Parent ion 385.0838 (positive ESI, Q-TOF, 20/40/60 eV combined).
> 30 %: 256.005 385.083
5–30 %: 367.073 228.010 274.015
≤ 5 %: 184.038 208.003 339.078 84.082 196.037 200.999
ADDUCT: [M+H]+
NEUTRAL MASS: 384.0755
PRECURSOR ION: C17H16F3N2O3S+
FRAGMENTS: 367.073 C17H14F3N2O2S+, 256.005 C13H6NO3S+
NEUTRAL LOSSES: H2O (water) to 367.073
FORMULA: C17H15F3N2O3S
RDBE: 10
GROUPS: carboxylic acid, amide, benzene ring, piperidine, thiazole, trifluoromethyl
SMILES: O=C(O)C1CCCN(C(=O)c2csc(-c3cccc(C(F)(F)F)c3)n2)C1
NAME: (3S)-1-{2-[3-(trifluoromethyl)phenyl]-1,3-thiazole-4-carbonyl}piperidine-3-carboxylic acid
